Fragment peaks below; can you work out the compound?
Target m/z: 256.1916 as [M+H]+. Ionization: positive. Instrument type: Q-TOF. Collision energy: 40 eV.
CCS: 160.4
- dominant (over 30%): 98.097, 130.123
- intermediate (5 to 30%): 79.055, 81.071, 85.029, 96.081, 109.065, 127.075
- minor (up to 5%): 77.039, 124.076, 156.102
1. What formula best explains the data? C14H25NO3
2. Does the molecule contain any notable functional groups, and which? amide; methoxy; piperidine
3. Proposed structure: COCC1CCN(C(=O)CCC2CCCO2)CC1
